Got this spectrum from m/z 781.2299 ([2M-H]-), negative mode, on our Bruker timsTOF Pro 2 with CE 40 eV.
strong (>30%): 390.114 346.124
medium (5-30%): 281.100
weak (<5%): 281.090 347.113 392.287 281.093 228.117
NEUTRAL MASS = 391.1202
FORMULA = C18H21N3O5S
SMILES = CCN(C(=O)c1ccc(-n2ncc(C(=O)O)c2C)cc1)C1CCS(=O)(=O)C1
NAME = 1-{4-[(1,1-dioxo-1lambda6-thiolan-3-yl)(ethyl)carbamoyl]phenyl}-5-methyl-1H-pyrazole-4-carboxylic acid
